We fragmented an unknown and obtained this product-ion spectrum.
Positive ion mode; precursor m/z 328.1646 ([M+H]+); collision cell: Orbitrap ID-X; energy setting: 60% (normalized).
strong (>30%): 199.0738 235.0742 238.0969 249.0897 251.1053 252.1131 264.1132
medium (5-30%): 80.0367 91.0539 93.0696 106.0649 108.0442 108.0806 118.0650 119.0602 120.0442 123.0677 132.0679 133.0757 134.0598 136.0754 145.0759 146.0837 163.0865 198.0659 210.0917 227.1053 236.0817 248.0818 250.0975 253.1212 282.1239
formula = C18H21N3O3
name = N-(2-Ethoxyphenyl)-6-(oxan-4-yl)pyrimidine-4-carboxamide
smiles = CCOc1ccccc1NC(=O)c1cc(C2CCOCC2)ncn1
